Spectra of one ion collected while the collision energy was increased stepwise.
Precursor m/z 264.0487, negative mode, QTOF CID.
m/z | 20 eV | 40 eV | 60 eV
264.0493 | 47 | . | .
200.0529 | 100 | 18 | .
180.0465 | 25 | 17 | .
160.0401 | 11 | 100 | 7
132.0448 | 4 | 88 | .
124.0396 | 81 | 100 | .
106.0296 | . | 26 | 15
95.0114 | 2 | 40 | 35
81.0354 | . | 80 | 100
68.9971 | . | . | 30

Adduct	[M-H]-
Fragments	200.0529 C9H8F2NO2-; 180.0465 C9H7FNO2-; 160.0401 C9H6NO2-; 132.0448 C8H6NO-; 124.0396 C6H6NO2-; 106.0296 C6H4NO-; 95.0114 C3H2F3-; 68.9971 C3HO2-
Formula	C10H10F3NO4
Smiles	Cc1ccoc1C(=O)NC(CC(=O)O)C(F)(F)F
